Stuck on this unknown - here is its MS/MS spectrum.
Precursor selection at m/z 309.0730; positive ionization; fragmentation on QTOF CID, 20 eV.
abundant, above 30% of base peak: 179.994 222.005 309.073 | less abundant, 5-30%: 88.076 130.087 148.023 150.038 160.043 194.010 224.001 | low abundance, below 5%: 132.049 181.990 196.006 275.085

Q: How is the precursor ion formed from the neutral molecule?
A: [M+H]+
Q: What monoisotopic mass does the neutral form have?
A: 308.0653
Q: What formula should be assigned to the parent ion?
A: C14H17N2O2S2+
Q: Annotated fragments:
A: 222.005 C10H8NOS2+, 194.010 C9H8NS2+, 179.994 C8H6NS2+, 160.043 C6H10NO2S+, 150.038 C8H8NS+
Q: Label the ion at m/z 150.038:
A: C8H8NS+
Q: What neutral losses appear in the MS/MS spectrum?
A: C4H9NO (morpholine) to 222.005
Q: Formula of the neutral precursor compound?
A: C14H16N2O2S2
Q: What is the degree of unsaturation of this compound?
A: 8
Q: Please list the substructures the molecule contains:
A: amide; thioether; benzene ring; morpholine; thiazole
Q: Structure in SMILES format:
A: O=C(CSCc1nc2ccccc2s1)N1CCOCC1
